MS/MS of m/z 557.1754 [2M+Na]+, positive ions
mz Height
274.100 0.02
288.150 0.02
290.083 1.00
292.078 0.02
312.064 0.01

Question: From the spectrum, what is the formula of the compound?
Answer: C13H17NO3S
Question: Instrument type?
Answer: Bruker timsTOF Pro 2
Question: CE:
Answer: 40 eV
Question: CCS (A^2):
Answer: 218.3
